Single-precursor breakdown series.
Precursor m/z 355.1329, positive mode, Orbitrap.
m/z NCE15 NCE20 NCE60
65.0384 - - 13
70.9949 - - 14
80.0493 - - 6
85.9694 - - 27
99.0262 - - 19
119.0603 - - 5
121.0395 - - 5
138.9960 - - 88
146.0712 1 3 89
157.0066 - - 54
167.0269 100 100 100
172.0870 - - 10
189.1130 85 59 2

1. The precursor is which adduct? [M+H]+
2. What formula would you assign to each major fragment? 189.1130 C10H13N4+; 167.0269 C7H7N2OS+; 146.0712 C8H8N3+; 138.9960 C5H3N2OS+
3. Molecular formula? C17H18N6OS
4. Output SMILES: C(#N)c1ccc(N2CCN(C(=O)Nc3nc(C4CC4)cs3)CC2)nc1
